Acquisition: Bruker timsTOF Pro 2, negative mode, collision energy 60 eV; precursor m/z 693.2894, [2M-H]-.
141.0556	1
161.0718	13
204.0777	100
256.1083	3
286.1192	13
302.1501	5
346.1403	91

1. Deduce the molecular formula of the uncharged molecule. C17H21N3O5
2. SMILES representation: CCn1c(=O)[nH]c2ccc(C(=O)NC3(CC(=O)O)CCOCC3)cc21
